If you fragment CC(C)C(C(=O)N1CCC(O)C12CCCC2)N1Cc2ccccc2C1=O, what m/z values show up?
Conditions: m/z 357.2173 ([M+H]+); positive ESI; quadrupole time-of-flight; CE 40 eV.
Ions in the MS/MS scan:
- >30%: 188.1077
- 5-30%: 134.0609 146.0610
Collision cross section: 186.0
